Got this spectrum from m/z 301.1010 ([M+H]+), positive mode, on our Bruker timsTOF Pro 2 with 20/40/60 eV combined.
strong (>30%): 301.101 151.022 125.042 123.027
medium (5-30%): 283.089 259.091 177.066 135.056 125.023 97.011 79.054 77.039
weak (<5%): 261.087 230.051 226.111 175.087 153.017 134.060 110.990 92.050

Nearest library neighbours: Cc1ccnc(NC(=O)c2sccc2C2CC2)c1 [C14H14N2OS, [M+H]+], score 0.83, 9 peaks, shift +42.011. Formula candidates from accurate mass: C16H13F5 (-0.1 ppm), C10H15F3N2O5 (+1.4 ppm), C16H16N2O2S (+1.6 ppm), C13H14F2N2O4 (+5.2 ppm), C16H13FN2O3 (+9.0 ppm); 49 CHNOPSFCl formulas within 10 ppm. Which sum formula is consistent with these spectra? C16H16N2O2S. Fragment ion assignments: 177.066 C9H9N2O2+, 151.022 C8H7OS+, 125.042 C7H9S+, 123.027 C7H7S+, 79.054 C6H7+. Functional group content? amide; benzene ring; thiophene. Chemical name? 3-cyclopropyl-N-(3-acetamidophenyl)thiophene-2-carboxamide. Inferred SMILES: CC(=O)Nc1cccc(NC(=O)c2sccc2C2CC2)c1.
